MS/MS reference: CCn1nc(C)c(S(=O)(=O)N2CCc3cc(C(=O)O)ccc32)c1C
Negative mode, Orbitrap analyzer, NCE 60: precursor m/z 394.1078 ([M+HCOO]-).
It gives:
44.998	2	CHO2-
95.062	6	C5H7N2-
110.049	2
116.051	69	C8H6N-
123.093	13	C7H11N2-
132.046	12	C8H6NO-
133.053	3	C8H7NO-
158.016	14	C5H6N2O2S-
160.041	24	C9H6NO2-
161.049	100	C9H7NO2-
186.047	4	C7H10N2O2S-
187.055	61	C7H11N2O2S-
203.050	3
